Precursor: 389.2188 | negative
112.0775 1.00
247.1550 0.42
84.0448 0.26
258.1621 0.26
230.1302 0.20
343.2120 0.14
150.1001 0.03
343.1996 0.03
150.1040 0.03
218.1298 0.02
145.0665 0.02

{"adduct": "[M+HCOO]-", "formula": "C19H28N4O2", "precursor_ion": "C20H29N4O4-", "fragments": "247.1550 C13H19N4O-; 112.0775 C6H10NO-; 84.0448 C4H6NO-", "groups": "amide; pyrrolidine; imidazole", "name": "N-{[(3R,4S)-1-(2-cyclobutylacetyl)-4-(1-methyl-1H-imidazol-5-yl)pyrrolidin-3-yl]methyl}cyclopropanecarboxamide", "smiles": "Cn1cncc1C1CN(C(=O)CC2CCC2)CC1CNC(=O)C1CC1", "instrument": "Bruker timsTOF Pro 2", "collision_energy": "40 eV", "ccs": "199.3"}
